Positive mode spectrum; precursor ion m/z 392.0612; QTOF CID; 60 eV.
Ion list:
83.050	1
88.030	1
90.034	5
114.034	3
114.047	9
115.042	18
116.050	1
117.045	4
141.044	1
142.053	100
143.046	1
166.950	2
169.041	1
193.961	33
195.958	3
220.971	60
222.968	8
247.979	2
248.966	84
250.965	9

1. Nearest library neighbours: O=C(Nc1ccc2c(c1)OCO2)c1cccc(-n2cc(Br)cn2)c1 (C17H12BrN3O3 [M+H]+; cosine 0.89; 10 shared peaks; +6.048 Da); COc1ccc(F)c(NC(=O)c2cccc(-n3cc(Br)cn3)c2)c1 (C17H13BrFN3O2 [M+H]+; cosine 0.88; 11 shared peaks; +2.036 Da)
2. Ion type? [M+H]+
3. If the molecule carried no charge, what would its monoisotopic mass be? 391.0532
4. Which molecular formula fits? C17H18BrN3O3
5. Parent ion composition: C17H19BrN3O3+
6. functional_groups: amide, benzene ring, morpholine, pyrazole, aryl bromide
7. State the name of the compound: 6-[4-(4-bromo-1H-pyrazol-1-yl)benzoyl]-2,9-dioxa-6-azaspiro[4.5]decane
8. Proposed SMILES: O=C(c1ccc(-n2cc(Br)cn2)cc1)N1CCOCC12CCOC2
